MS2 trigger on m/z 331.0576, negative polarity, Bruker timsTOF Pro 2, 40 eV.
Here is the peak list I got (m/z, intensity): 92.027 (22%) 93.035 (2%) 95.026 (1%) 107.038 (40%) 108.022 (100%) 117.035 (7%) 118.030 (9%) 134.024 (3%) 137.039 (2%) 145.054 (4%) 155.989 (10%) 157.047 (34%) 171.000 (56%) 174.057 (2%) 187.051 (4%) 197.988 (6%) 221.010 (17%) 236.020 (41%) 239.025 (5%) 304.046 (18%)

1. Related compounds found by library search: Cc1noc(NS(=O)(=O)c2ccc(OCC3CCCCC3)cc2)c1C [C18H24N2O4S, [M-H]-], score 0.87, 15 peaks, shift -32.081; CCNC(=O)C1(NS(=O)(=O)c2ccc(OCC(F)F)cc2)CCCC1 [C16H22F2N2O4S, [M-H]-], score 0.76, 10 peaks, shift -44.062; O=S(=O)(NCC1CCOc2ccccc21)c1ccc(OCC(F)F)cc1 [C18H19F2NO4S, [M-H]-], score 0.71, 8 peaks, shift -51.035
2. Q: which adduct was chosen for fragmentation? [M-H]-
3. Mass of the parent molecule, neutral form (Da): 332.0642
4. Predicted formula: C13H14F2N2O4S
5. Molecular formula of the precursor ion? C13H13F2N2O4S-
6. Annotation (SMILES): Cc1noc(NS(=O)(=O)c2ccc(OCC(F)F)cc2)c1C
7. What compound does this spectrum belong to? 4-(2,2-difluoroethoxy)-N-(3,4-dimethyl-1,2-oxazol-5-yl)benzene-1-sulfonamide
